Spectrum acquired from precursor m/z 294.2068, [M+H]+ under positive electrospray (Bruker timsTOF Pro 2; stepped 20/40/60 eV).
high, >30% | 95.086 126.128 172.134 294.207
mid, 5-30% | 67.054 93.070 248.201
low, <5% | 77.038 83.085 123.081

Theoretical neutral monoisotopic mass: 293.1991
What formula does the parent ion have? C17H28NO3+
What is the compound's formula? C17H27NO3
Q: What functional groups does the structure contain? carboxylic acid; amide
Which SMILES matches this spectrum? O=C(NC(CC1CCCCC1)C(=O)O)C1CCC2CC2C1
Known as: 2-({bicyclo[4.1.0]heptan-3-yl}formamido)-3-cyclohexylpropanoic acid
